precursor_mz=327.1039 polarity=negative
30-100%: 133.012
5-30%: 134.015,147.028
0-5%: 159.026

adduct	[M-H]-
formula	C15H16N6OS
fragments	133.012 C8H5S-
smiles	O=C(c1cc2ccccc2s1)N1CCN(Cc2nnn[nH]2)CC1
instrument	Bruker timsTOF Pro 2
collision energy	60 eV
ccs	186.0
